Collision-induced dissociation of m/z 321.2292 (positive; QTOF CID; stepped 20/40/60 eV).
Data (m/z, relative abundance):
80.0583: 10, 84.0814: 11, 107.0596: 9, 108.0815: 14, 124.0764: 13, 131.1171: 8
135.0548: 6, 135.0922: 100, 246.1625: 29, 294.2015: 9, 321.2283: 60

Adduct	[M+H]+
Formula	C17H28N4O2
Smiles	CC1C(N(C)CCO)CCN1C(=O)Cc1cnn2c1CCCC2
